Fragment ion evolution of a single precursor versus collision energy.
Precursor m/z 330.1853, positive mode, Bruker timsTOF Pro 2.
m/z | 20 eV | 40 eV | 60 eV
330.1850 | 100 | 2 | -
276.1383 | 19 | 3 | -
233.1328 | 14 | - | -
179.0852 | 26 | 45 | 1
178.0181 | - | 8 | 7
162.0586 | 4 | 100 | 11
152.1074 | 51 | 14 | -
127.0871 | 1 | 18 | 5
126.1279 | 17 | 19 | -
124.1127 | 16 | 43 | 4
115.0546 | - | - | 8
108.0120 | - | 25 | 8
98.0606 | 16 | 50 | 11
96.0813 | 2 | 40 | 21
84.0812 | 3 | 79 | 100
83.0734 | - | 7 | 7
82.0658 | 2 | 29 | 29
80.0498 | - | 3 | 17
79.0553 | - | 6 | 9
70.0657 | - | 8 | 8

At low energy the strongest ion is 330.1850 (C15H28N3O3S+), but at high energy 84.0812 (C5H10N+) outgrows it.
Which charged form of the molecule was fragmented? [M+H]+. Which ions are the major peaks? 276.1383 C11H22N3O3S+, 179.0852 C6H15N2O2S+, 162.0586 C6H12NO2S+, 152.1074 C9H14NO+, 127.0871 C6H11N2O+, 126.1279 C8H16N+, 124.1127 C8H14N+, 108.0120 C2H6NO2S+. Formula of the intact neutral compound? C15H27N3O3S. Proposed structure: CS(=O)(=O)N1CCC(CNC(=O)N(CC2CC2)CC2CC2)C1.
